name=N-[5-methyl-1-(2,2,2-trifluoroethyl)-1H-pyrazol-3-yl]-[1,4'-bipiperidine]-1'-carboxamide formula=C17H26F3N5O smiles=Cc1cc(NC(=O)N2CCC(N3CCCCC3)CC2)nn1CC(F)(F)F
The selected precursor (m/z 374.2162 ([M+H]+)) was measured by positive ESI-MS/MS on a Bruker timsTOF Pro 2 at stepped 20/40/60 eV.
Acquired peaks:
84.0814:13 86.0970:6 136.0509:15 167.1184:3 169.1712:100 186.0481:9 195.1501:2 206.0546:71 374.2170:14
Collision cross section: 180.0
